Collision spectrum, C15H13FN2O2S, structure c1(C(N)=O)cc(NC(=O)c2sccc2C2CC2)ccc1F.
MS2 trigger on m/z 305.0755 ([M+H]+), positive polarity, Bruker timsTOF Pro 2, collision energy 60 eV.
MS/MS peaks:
77.0390 39 = C6H5+, 79.0545 72, 83.0293 4, 91.0548 2, 93.0143 3 = C6H2F+
97.0114 17, 105.0458 6, 108.0254 5 = C6H3FN+, 109.0116 3, 110.0407 3 = C6H5FN+
121.0101 8 = C7H5S+, 123.0270 100, 125.0230 5, 151.0222 7, 164.0144 2 = C8H3FNO2+
204.0275 5 = C11H7FNS+
Collision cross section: 165.5
